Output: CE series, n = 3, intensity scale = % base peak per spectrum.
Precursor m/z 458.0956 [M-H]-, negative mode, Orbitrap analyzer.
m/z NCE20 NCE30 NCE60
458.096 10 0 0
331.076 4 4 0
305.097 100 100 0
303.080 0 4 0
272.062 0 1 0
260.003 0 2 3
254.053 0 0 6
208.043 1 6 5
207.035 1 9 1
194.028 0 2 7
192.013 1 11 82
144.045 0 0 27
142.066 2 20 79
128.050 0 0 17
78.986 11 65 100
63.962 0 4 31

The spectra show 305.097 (C15H17N2O3S-) as the strongest signal at low energy, with 78.986 (CH3O2S-) taking its place at high energy.
Annotate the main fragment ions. 305.097 C15H17N2O3S-; 192.013 C9H6NO2S-; 142.066 C10H8N-; 128.050 C9H6N-; 78.986 CH3O2S-; 63.962 O2S-
Assigned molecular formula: C22H22ClN3O4S
Structure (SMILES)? O=C(CS(=O)(=O)c1cn(CC(=O)N2CCCC2)c2ccccc12)Nc1cccc(Cl)c1
